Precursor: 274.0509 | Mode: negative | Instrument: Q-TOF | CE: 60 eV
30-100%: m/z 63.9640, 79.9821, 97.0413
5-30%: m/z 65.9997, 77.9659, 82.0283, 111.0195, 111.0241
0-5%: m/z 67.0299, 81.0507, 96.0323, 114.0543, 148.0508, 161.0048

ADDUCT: [M-H]-
FORMULA: C9H13N3O5S
SMILES: Cc1onc(N)c1S(=O)(=O)NC1CC(C(=O)O)C1
